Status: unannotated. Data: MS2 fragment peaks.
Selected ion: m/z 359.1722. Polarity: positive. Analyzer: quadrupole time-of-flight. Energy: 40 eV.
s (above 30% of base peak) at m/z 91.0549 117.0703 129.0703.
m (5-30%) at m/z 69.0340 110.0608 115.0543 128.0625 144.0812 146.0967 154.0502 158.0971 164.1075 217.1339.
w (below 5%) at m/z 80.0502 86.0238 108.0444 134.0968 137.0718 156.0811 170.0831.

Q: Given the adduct [M+H]+, what is the neutral mass? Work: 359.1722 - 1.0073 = 358.1649 Da.
Against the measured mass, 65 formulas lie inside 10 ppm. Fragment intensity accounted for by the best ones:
C11H22N10O2S +0.4 ppm, 98%
C15H23FN4O5 -0.9 ppm, 99%
C18H22N4O4 +2.3 ppm, 99%
C12H23N8O3P +5.2 ppm, 99%
Coverage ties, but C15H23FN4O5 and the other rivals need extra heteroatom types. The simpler C18H22N4O4 is right (+2.3 ppm; RDBE 10).
Fragment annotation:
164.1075 C10H14NO+, loss of C8H9N3O3
158.0971 C11H12N+, loss of C7H11N3O4
146.0967 C10H12N+, loss of C8H11N3O4
144.0812 C10H10N+, loss of C8H13N3O4
129.0703 C10H9+, loss of C8H14N4O4
117.0703 C9H9+, loss of C9H14N4O4
91.0549 C7H7+, loss of C11H16N4O4
Pieces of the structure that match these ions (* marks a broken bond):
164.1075 *N1CC(CO)(c2ccccc2)C1
146.0967 *CC1(c2ccccc2)CN(*)C1
144.0812 *CC1(c2ccccc2)CN(*)C1
The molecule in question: (1-{1-[(3R,4S)-4-methoxyoxolan-3-yl]-1H-1,2,3-triazole-4-carbonyl}-3-phenylazetidin-3-yl)methanol (C18H22N4O4), SMILES COC1COCC1n1cc(C(=O)N2CC(CO)(c3ccccc3)C2)nn1.
